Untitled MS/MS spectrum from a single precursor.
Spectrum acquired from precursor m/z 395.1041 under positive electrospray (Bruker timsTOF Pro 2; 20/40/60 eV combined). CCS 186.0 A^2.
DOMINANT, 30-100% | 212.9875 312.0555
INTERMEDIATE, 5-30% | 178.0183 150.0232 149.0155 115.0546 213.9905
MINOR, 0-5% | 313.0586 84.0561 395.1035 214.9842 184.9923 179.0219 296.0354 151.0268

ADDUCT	[M+H]+
FORMULA	C18H20Cl2N4O2
SMILES	COC1CC(c2nncn2C)N(CC2=Cc3cc(Cl)cc(Cl)c3OC2)C1
NAME	3-[(2S,4R)-1-[(6,8-dichloro-2H-chromen-3-yl)methyl]-4-methoxypyrrolidin-2-yl]-4-methyl-4H-1,2,4-triazole
